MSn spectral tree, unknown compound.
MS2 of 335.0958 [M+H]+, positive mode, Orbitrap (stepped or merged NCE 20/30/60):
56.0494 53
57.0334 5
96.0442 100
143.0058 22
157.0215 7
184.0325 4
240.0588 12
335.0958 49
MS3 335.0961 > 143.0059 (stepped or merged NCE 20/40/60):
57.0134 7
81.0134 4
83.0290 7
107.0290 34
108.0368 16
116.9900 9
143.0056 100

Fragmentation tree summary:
C17H17ClFN2O2+ -(C10H12N2O2)-> C7H5ClF+
Formula	C17H16ClFN2O2
Smiles	O=C(CCc1ccc(F)c(Cl)c1)N1CC(Oc2ccncc2)C1
